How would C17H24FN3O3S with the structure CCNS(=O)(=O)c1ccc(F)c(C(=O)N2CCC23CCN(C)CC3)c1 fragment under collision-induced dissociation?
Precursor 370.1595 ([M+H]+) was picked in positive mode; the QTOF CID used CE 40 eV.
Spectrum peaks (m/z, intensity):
70.065 : 0.05 "C4H8N+"
81.070 : 0.10 "C6H9+"
96.080 : 0.04 "C6H10N+"
110.096 : 0.10 "C7H12N+"
112.112 : 0.05 "C7H14N+"
123.024 : 0.12 "C7H4FO+"
124.112 : 0.24 "C8H14N+"
139.019 : 0.05
186.986 : 0.24 "C7H4FO3S+"
198.092 : 0.03
218.097 : 0.10
230.028 : 1.00 "C9H9FNO3S+"
232.026 : 0.07
259.055 : 0.03 "C10H12FN2O3S+"
327.117 : 0.20 "C15H20FN2O3S+"
370.160 : 0.06 "C17H25FN3O3S+"
Collision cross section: 190.9
